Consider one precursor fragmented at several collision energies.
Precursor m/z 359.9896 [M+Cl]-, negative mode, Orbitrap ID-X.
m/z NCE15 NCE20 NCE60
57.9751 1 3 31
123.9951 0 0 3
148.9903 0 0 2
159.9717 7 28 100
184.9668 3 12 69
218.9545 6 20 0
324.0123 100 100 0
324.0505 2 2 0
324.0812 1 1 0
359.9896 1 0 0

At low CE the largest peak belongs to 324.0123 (C14H12Cl2N3S-); by high CE, 159.9717 (C6H4Cl2N-) is largest.
- Main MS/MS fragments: 324.0123 C14H12Cl2N3S-; 159.9717 C6H4Cl2N-; 57.9751 CNS-
- Elemental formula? C14H13Cl2N3S
- Structure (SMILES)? S=C(NCCc1ccccn1)Nc1ccc(Cl)c(Cl)c1
- What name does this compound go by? N-(3,4-dichlorophenyl)-N'-[2-(2-pyridinyl)ethyl]thiourea
